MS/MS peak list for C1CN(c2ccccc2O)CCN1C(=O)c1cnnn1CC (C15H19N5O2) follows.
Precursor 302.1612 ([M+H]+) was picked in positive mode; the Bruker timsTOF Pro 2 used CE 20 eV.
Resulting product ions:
302.161 100
274.155 6
229.097 6
205.098 20
179.118 15
177.103 12
176.095 5
148.076 16
120.045 5
98.061 4
96.045 4
CCS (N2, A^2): 176.6
